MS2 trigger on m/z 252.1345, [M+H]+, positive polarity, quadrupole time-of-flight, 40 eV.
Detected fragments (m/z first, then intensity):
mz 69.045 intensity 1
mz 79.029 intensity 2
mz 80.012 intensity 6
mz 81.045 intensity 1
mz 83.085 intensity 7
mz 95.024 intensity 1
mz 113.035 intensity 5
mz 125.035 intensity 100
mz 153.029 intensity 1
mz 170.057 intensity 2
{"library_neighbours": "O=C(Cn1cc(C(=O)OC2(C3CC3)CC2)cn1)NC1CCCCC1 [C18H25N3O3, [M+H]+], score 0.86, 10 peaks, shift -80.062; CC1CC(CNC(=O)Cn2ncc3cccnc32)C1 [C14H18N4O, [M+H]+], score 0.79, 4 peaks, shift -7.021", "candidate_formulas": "C12H17N3O3 (+0.9 ppm), C7H18ClN7O (+4.3 ppm), C10H22NO4P (-5.7 ppm), C10H14FN7 (-9.0 ppm), C12H17F4N (-9.9 ppm); 9 CHNOPSFCl formulas within 10 ppm", "formula": "C12H17N3O3", "precursor_ion": "C12H18N3O3+", "fragments": "125.035 C5H5N2O2+; 83.085 C6H11+; 80.012 C4H2NO+", "smiles": "O=C(Cn1cc(C(=O)O)cn1)NC1CCCCC1", "name": "1-[(cyclohexylcarbamoyl)methyl]-1H-pyrazole-4-carboxylic acid"}
